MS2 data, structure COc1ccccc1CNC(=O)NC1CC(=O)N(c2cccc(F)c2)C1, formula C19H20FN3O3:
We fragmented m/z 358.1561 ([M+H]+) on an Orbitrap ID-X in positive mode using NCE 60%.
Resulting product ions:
91.0541 / 100 (C7H7+)
93.0698 / 30 (C7H9+)
109.0647 / 39 (C7H9O+)
119.0603 / 23 (C7H7N2+)
121.0647 / 90 (C8H9O+)
122.0400 / 7 (C7H5FN+)
150.0714 / 23 (C9H9FN+)
178.0664 / 50 (C10H9FNO+)
